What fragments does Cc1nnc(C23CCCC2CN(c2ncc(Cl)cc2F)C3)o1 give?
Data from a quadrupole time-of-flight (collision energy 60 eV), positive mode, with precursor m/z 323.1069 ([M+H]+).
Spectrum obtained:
77.039 (32), 79.055 (53), 81.070 (100, C6H9+), 91.055 (21, C7H7+), 93.070 (9, C7H9+), 95.061 (8, C5H7N2+), 109.065 (64), 109.980 (8, C5HClN+), 111.056 (22, C5H7N2O+), 111.995 (14, C5H3ClN+), 129.986 (50, C5H2ClFN+), 132.001 (7, C5H4ClFN+), 137.071 (7, C7H9N2O+), 139.006 (6, C6H4ClN2+), 147.012 (12, C5H5ClFN2+), 156.997 (6, C6H3ClFN2+), 159.012 (70, C6H5ClFN2+), 165.103 (14, C9H13N2O+), 171.012 (7, C7H5ClFN2+), 209.028 (11, C10H7ClFN2+)
CCS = 168.7
